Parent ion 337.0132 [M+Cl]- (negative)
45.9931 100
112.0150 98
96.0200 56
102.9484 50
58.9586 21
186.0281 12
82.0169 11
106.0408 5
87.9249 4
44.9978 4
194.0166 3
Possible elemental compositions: C8H7F5N4O3 (-0.1 ppm), C10H12Cl2N6O (-3.9 ppm), C12H15Cl2F3O (-4.7 ppm); 36 CHNOPSFCl formulas within 5 ppm. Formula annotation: C8H7F5N4O3. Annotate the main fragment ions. 112.0150 C3H2N3O2-, 106.0408 C5H4N3-, 96.0200 C3H2N3O-, 45.9931 NO2-. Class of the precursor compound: Organic nitro compounds. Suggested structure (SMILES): O=C(Cn1ccnc1[N+](=O)[O-])NCC(F)(F)C(F)(F)F. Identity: EF-5. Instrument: Orbitrap ID-X. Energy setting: NCE 60%.
